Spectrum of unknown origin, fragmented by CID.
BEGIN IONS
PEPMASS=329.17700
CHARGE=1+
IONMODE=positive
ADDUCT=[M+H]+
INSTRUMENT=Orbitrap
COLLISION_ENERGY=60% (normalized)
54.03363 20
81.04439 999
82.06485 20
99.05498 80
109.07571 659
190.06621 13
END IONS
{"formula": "C18H21FN4O", "smiles": "o1nc(C2CCN(Cc3ccnn3CC)CC2)c2ccc(F)cc12"}
